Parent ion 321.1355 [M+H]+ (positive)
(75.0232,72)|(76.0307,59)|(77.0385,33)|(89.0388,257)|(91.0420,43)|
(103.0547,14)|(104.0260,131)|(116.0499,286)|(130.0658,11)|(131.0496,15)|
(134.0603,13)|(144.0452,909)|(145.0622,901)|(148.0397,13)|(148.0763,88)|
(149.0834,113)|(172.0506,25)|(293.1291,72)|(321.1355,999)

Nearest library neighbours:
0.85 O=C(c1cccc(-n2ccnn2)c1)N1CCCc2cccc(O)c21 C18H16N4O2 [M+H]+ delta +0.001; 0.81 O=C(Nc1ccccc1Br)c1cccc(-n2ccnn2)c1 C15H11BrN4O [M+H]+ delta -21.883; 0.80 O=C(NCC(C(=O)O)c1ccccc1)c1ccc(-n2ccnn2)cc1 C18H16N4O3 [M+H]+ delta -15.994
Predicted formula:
C18H16N4O2
Fragmentation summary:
144.0452 C9H6NO+, 116.0499 C8H6N+, 89.0388 C7H5+
Sum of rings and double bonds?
13
Resolved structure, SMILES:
O=C(c1ccc(-n2ccnn2)cc1)N1CCCc2cccc(O)c21
MS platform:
Bruker timsTOF Pro 2
CE:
stepped 20/40/60 eV
Collision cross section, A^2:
183.1
